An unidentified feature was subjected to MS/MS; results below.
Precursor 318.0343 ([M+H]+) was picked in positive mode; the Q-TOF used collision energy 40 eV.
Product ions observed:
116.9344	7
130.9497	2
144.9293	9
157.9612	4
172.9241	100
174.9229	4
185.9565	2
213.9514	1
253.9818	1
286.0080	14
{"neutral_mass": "317.0263", "precursor_ion": "C12H17BrNO4+", "fragments": "286.0080 C11H13BrNO3+; 172.9241 C5H2BrO2+; 157.9612 C5H5BrN+; 144.9293 C4H2BrO+; 116.9344 C3H2Br+", "neutral_losses": "CH4O (methanol) to 286.0080", "formula": "C12H16BrNO4", "rdbe": "5", "groups": "amide, methoxy, pyrrolidine, furan, aryl bromide", "smiles": "COCC1CC(OC)CN1C(=O)c1coc(Br)c1"}
